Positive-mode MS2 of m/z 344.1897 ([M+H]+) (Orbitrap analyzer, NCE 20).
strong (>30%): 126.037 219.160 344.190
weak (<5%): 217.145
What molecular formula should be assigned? C18H25N5S
Does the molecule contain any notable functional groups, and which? tertiary amine; piperazine; thiazole; pyrimidine
Predicted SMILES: Cc1nc(C)c(CN2CCN(c3ncnc4c3CCCC4)CC2)s1
